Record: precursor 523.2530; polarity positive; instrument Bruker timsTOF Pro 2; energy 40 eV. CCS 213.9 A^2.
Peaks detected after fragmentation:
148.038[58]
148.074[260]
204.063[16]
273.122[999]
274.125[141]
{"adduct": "[2M+Na]+", "formula": "C13H18N2O3", "smiles": "CC(CN(C(=O)c1cccn1C)C1CC1)C(=O)O"}
